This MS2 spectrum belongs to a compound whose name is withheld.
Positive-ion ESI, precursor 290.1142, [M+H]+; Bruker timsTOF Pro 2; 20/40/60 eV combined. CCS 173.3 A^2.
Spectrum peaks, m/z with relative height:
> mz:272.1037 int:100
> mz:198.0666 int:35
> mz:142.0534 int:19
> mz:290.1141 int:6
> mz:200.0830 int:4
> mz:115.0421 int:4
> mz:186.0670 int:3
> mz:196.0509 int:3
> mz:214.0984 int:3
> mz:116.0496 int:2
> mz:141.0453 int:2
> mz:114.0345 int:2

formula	C14H15N3O4
smiles	CCOCC(=O)Nc1cccc(-n2ccc(C(=O)O)n2)c1
